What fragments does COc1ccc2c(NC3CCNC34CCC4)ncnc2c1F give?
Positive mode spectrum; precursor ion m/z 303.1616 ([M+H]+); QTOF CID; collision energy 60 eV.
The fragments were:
strong (>30%): 179.0494 177.0469 151.0548 82.0651
medium (5-30%): 231.0793 215.0848 194.0729 162.0226 150.0592 134.0290 124.0435 110.0967 91.0542 81.0698 80.0497 79.0546 77.0385 67.0417
weak (<5%): 193.0776 95.0742
